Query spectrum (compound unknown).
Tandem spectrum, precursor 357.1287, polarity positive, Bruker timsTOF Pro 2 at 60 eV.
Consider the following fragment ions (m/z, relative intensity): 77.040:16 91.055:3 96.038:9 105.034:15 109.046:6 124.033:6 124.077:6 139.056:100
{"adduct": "[M+H]+", "formula": "C16H21FN2O4S", "smiles": "S(=O)(=O)(c1ccc(CN(C)Cc2ccc(OC)c(F)c2)o1)N(C)C"}
